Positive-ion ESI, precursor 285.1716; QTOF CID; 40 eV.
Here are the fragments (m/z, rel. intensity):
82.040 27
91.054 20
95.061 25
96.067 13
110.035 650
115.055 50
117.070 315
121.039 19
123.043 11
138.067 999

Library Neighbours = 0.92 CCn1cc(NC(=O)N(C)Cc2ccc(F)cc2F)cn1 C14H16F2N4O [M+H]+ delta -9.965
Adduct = [M+H]+
Neutral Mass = 284.1637
Candidate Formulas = C16H20N4O (+2.2 ppm), C14H25N2O2P (-3.7 ppm), C15H25ClN2O (-4.3 ppm), C15H24O5 (+6.9 ppm), C9H17FN10 (+7.6 ppm); 17 CHNOPSFCl formulas within 10 ppm
Formula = C16H20N4O
Smiles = CCn1cc(NC(=O)N(C)C2Cc3ccccc3C2)cn1
